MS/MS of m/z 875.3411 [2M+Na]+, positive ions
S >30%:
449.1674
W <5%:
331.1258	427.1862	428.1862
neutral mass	426.1766
formula	C21H25F3N2O4
instrument	Bruker timsTOF Pro 2
collision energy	20/40/60 eV combined
ccs	279.4
